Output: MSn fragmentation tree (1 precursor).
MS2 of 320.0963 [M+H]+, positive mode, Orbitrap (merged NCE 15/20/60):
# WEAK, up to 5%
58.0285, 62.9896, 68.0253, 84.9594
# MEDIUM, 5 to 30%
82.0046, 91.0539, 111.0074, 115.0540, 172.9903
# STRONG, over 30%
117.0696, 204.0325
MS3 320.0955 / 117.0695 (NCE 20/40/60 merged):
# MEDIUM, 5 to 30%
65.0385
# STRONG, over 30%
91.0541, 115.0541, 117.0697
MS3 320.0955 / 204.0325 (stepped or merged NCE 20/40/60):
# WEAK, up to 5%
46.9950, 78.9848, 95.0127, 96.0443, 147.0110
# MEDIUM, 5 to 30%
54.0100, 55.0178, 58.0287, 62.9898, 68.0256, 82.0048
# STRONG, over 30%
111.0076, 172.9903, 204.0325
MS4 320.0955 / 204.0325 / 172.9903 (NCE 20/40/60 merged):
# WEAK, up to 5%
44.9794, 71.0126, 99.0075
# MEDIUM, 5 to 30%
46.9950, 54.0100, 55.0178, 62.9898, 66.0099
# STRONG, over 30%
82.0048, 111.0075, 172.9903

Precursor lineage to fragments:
C16H18NO4S+, minus C7H9NO4S gives C9H9+
C16H18NO4S+, minus C9H8 gives C7H10NO4S+, minus CH5N gives C6H5O4S+
Q: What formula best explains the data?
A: C16H17NO4S
Q: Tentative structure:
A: CN(C(=O)c1ccc(S(C)(=O)=O)o1)C1CCc2ccccc21
